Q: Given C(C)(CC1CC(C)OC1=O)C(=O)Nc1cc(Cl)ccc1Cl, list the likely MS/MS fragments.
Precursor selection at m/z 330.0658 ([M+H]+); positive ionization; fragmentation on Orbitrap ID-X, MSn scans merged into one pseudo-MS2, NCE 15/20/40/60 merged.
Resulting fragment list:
strong (>30%): 55.0542 95.0855 141.0909 169.0858
medium (5-30%): 43.0179 53.0386 67.0542 69.0698 97.1011
weak (<5%): 41.0386 45.0335 71.0491 93.0698 99.0440 123.0804
